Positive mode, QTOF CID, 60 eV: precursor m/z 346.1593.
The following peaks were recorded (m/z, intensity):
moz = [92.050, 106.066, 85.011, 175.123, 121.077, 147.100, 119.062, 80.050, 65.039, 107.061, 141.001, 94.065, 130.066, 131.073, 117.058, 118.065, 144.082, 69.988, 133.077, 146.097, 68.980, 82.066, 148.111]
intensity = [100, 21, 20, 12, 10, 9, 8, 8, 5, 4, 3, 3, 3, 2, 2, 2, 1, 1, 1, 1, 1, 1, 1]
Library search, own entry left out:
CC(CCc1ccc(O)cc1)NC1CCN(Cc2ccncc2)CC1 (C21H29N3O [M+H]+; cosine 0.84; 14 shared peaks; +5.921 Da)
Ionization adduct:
[M+H]+
Which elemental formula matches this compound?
C18H23N3O2S
Precursor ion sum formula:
C18H24N3O2S+
Fragment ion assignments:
175.123 C11H15N2+; 121.077 C7H9N2+; 119.062 C7H7N2+; 106.066 C7H8N+; 92.050 C6H6N+; 85.011 C4H5S+; 80.050 C5H6N+; 65.039 C5H5+
Please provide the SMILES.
n1ccc(CN2CCC(N(C)C(=O)c3ccc(SC)o3)CC2)cc1
